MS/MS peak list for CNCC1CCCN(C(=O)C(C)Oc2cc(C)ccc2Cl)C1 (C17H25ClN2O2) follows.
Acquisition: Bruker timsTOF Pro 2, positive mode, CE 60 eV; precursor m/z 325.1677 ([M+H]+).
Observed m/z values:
82.0665=100
125.0160=92
84.0820=74
105.0710=58
70.0671=54
98.0974=46
96.0821=37
89.0397=31
Collision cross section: 175.0
